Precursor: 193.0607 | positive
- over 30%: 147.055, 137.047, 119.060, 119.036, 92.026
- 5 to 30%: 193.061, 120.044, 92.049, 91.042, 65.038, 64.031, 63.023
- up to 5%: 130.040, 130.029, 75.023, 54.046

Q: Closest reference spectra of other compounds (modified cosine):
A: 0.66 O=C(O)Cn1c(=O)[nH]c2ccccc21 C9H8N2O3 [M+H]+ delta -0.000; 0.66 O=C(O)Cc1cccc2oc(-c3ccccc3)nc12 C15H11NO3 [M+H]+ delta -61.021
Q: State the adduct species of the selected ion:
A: [M+H]+
Q: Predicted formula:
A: C9H8N2O3
Q: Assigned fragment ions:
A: 147.055 C8H7N2O+; 130.029 C8H4NO+; 119.060 C7H7N2+
Q: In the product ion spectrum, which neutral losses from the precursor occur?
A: CH2O2 (formic acid (or H2O + CO)) to 147.055
Q: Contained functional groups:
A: carboxylic acid; benzene ring; pyrazole
Q: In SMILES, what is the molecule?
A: O=C(O)Cn1[nH]c2ccccc2c1=O
Q: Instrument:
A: Orbitrap ID-X, MSn scans merged into one pseudo-MS2
Q: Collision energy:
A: merged NCE 20/30/40/60
